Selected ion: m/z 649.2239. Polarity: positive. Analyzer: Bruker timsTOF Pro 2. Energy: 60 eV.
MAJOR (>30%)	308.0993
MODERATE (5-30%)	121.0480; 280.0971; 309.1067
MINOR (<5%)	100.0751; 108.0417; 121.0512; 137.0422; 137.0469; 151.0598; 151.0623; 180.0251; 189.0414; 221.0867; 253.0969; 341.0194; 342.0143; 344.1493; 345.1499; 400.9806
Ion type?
[2M+Na]+
Anyone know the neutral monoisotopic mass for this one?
313.1175
Formula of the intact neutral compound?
C15H15N5O3
Detected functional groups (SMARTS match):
amide, benzene ring, morpholine, furan
Compound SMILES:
O=C(Cn1nnc(-c2cc3ccccc3o2)n1)N1CCOCC1
